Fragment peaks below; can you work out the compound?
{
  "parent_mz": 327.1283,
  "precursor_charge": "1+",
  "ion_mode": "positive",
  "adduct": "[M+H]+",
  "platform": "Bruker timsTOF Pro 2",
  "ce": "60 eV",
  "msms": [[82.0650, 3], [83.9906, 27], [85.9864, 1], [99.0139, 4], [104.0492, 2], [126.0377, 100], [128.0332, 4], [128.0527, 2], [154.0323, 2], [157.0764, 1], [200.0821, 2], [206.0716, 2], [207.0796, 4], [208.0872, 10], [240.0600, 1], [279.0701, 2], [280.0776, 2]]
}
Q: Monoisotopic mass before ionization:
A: 326.1201
Q: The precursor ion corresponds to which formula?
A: C17H19N4OS+
Q: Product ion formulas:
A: 126.0377 C6H8NS+; 99.0139 C4H5NS+; 83.9906 C3H2NS+
Q: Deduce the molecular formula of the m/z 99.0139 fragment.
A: C4H5NS+
Q: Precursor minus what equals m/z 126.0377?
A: C11H11N3O
Q: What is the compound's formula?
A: C17H18N4OS
Q: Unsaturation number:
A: 11
Q: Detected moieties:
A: amide; benzene ring; imidazole; thiazole
Q: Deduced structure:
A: CCCc1ncc(C(=O)Nc2ccccc2-c2nc(C)c[nH]2)s1
